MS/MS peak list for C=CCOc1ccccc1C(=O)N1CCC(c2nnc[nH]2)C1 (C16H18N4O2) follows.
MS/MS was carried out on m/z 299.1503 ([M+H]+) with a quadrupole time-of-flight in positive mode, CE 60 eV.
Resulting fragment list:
-----
65.0398[4]
77.0394[100]
78.0348[8]
79.0551[55]
83.0486[6]
91.0548[22]
92.0266[7]
93.0339[14]
95.0623[4]
103.0549[49]
105.0343[20]
105.0706[48]
107.0487[9]
110.0721[11]
115.0548[45]
120.0561[5]
121.0289[38]
122.0723[10]
133.0292[21]
137.0830[7]
-----
Ion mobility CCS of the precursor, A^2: 169.2
